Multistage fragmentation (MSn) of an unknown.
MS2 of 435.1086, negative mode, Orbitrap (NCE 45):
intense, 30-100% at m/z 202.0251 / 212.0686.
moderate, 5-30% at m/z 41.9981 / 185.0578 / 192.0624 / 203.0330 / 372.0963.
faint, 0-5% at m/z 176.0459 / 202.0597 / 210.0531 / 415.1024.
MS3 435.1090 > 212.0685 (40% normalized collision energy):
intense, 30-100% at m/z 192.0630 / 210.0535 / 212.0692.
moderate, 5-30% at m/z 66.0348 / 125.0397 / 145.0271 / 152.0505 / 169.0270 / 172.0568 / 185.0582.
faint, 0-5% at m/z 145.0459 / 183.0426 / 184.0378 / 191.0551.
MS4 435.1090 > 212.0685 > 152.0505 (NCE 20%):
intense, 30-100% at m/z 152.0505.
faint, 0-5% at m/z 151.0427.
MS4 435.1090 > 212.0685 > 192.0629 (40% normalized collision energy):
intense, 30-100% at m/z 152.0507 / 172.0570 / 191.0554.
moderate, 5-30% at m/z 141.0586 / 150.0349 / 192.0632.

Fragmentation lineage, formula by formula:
C20H15F4N4O3- -(C9H6FN3O3)-> C11H9F3N- -(F3H3)-> C11H6N-
C20H15F4N4O3- -(C9H6FN3O3)-> C11H9F3N- -(FH)-> C11H8F2N-
1. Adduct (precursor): [M-H]-
2. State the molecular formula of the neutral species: C20H16F4N4O3
3. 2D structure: Cc1cc(C(=O)N2CCC(F)(c3cccc(C(F)(F)F)c3)C2)nc2[nH]c(=O)[nH]c(=O)c12
